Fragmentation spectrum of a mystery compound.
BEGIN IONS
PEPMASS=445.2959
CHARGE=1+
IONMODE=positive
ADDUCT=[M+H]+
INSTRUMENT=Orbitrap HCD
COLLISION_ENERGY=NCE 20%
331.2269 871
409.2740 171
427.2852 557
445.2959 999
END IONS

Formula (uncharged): C27H40O5
Assign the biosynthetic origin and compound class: Terpenoids; Steroids
What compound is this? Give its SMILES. CC1CCC2(OC1)OC1CC3C4CCC5CC(O)C(O)CC5(C)C4=CC(=O)C3(C)C1C2C
Identify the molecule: 9(11)-Dehydromanogenin
